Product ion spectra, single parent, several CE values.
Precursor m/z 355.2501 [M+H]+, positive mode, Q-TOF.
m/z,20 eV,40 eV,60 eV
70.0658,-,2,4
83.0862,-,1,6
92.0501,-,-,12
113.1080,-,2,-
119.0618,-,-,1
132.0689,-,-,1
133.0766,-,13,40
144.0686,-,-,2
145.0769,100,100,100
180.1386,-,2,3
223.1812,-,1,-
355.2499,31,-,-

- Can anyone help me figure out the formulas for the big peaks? 145.0769 C9H9N2+; 133.0766 C8H9N2+; 92.0501 C6H6N+
- Formula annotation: C21H30N4O
- Canonical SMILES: C1CCCCC1C(=O)NC1CCN(Cc2cnc3cc(C)ccn23)CC1
